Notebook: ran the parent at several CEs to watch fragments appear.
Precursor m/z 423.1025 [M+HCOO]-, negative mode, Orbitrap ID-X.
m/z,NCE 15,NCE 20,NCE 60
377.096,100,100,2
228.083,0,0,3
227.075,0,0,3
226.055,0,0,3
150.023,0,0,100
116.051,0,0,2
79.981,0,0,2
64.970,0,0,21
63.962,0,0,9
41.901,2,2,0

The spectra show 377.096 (C18H18FN2O4S-) as the strongest signal at low energy, with 150.023 (C4H8NO3S-) taking its place at high energy.
FRAGMENTS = 377.096 C18H18FN2O4S-, 150.023 C4H8NO3S-, 64.970 HO2S-
FORMULA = C18H19FN2O4S
SMILES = Cc1cc(NC(=O)c2cccc(S(=O)(=O)NC3CCOC3)c2)ccc1F
